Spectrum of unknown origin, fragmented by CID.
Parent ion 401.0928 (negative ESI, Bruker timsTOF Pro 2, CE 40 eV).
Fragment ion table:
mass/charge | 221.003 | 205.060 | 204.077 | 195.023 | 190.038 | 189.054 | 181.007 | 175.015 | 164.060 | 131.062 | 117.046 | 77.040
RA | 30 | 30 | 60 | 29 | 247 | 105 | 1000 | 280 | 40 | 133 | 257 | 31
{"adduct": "[M-H]-", "formula": "C18H18N4O5S", "smiles": "COc1ccc(NC(C)=O)cc1NC(=O)CN1C=Nc2ccccc2S1(=O)=O"}
